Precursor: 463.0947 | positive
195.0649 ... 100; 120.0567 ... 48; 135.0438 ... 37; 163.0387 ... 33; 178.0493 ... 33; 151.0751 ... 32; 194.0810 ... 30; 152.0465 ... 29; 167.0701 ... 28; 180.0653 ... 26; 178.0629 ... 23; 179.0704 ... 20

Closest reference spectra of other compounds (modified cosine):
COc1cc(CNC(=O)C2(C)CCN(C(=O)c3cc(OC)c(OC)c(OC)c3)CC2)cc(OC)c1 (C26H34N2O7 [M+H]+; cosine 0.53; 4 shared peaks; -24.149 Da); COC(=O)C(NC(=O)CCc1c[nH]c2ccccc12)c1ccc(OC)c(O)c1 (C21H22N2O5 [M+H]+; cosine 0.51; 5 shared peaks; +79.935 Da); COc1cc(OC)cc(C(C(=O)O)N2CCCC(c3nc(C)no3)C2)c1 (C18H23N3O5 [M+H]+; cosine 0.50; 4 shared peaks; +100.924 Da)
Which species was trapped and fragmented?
[M+H]+
Give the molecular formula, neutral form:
C19H19ClN6O4S
Predicted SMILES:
COc1ccc(C=NNC(=O)CSc2nnnn2-c2ccc(Cl)cc2)c(OC)c1OC
Instrument:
Orbitrap ID-X
Energy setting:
60% (normalized)
